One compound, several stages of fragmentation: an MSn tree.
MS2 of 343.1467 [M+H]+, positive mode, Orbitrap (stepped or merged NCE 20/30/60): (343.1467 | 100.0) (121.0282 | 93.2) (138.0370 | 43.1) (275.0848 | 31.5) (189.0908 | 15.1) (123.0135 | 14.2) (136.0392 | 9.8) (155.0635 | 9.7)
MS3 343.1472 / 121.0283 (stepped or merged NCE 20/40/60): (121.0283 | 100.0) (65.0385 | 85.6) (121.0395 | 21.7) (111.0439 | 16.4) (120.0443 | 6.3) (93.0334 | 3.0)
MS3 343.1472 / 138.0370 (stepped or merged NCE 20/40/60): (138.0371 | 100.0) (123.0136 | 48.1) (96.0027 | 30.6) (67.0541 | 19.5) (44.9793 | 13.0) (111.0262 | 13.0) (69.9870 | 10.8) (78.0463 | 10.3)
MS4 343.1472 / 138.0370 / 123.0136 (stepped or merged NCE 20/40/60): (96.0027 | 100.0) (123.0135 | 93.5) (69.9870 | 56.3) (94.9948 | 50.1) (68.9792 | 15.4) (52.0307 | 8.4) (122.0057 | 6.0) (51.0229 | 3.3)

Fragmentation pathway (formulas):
C19H23N2O2S+, minus C12H18N2S gives C7H5O2+
C19H23N2O2S+, minus C12H15NO2 gives C7H8NS+, minus CH3 gives C6H5NS+
Top-ranked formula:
C19H22N2O2S
Propose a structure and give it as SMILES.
CCc1ccc(C=NNC(=O)c2ccc(OC3CCCC3)cc2)s1
